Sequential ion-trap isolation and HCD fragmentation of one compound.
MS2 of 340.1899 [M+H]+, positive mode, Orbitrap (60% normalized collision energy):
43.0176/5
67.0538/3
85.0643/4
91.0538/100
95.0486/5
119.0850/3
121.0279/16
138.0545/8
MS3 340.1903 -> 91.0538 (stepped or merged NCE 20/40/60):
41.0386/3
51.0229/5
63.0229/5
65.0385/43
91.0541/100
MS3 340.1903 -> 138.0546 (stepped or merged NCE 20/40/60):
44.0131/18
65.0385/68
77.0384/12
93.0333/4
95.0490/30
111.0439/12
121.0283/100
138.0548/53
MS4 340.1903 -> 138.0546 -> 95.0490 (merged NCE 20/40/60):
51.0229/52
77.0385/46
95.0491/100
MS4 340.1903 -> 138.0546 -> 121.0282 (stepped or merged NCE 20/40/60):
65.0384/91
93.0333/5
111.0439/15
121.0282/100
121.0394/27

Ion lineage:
C21H26NO3+ -(C14H19NO3)-> C7H7+
C21H26NO3+ -(C14H18O)-> C7H8NO2+ -(CHNO)-> C6H7O+
C21H26NO3+ -(C14H18O)-> C7H8NO2+ -(H3N)-> C7H5O2+
FORMULA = C21H25NO3
SMILES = N(C(=O)c1ccc(OCC2CCCO2)cc1)C(CC)c1ccccc1
NAME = N-(1-phenylpropyl)-4-(tetrahydro-2-furanylmethoxy)benzamide
